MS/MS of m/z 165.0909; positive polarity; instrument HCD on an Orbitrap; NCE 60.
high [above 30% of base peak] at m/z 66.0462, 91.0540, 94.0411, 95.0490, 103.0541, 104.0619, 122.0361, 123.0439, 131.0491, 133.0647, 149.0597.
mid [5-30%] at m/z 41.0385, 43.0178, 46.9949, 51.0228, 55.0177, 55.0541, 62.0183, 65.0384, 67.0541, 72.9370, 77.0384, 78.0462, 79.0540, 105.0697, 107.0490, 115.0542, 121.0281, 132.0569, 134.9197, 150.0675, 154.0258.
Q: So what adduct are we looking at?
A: [M+H]+
Q: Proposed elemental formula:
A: C10H12O2
Q: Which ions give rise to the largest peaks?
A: 149.0597 C9H9O2+; 133.0647 C9H9O+; 131.0491 C9H7O+; 104.0619 C8H8+; 91.0540 C7H7+
Q: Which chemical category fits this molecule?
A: Hydrocarbon derivatives > Tropones > Tropolones
Q: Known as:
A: hinokitiol
Q: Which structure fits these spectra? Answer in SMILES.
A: CC(C)c1cccc(O)c(=O)c1
